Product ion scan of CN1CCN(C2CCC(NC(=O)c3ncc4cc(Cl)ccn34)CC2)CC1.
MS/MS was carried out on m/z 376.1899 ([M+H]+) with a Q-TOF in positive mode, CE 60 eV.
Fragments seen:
224.1771 (46, C12H22N3O+), 179.0017 (999, C8H4ClN2O+), 153.0221 (37, C7H6ClN2+), 151.0068 (913, C7H4ClN2+), 126.0116 (70), 123.9958 (179), 116.0375 (70, C7H4N2+), 101.1083 (241, C5H13N2+), 99.0926 (64, C5H11N2+), 81.0709 (119, C6H9+), 79.0554 (60, C6H7+)
CCS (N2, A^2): 188.9
